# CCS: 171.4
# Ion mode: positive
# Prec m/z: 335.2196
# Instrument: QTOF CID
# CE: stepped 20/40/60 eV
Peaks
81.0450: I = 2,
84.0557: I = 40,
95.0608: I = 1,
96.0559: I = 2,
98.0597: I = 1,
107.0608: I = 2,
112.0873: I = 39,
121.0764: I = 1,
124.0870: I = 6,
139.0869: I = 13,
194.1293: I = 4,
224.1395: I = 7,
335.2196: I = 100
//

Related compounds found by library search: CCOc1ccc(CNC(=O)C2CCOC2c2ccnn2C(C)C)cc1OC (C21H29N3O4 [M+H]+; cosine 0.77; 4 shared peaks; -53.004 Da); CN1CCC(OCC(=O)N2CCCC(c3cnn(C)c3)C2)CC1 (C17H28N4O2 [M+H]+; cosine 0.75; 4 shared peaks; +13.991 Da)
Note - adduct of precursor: [M+H]+
Which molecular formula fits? C16H26N6O2
Substructures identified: methoxy, secondary amine, pyrazole
Output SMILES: CCn1nnc(C)c1CNC1CCOC1c1cnn(CCOC)c1
